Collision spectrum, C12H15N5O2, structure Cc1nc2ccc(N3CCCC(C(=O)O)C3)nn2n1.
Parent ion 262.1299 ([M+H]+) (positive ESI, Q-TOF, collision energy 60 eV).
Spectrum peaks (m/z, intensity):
HIGH, above 30% of base peak: [67.029 135.067 162.078 166.087]
MID, 5-30%: [82.065 94.040 95.048 108.056]
Collision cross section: 158.3
